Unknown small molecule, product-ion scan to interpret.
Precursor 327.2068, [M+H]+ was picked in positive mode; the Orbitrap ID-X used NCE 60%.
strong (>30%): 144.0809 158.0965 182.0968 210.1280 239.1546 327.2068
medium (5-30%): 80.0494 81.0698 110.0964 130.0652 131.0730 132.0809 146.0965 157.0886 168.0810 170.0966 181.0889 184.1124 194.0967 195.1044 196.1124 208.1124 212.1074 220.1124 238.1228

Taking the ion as [M+H]+, the neutral mass is 327.2068 - 1.0073 = 326.1995 Da.
We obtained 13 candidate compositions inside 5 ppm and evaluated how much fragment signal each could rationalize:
C20H26N2O2 +0.3 ppm, 97%
C10H24F2N8O2 +1.5 ppm, 65%
C13H26N8S -1.8 ppm, 51%
The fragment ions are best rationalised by C20H26N2O2 (delta +0.3 ppm, RDBE 9).
Interpreting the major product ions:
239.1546 C16H19N2+, loss of C4H8O2
210.1280 C15H16N+, loss of C5H11NO2
194.0967 C14H12N+, loss of C6H15NO2
184.1124 C13H14N+, loss of C7H13NO2
182.0968 C13H12N+, loss of C7H15NO2
158.0965 C11H12N+, loss of C9H15NO2
144.0809 C10H10N+, loss of C10H17NO2
Biosynthetic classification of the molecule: Alkaloids / Tryptophan alkaloids / Corynanthe type
Family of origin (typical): Apocynaceae
Identification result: Aritmina (C20H26N2O2) with SMILES CCC1C2CC3C4N(C)c5ccccc5C45CC(C2C5O)N3C1O.
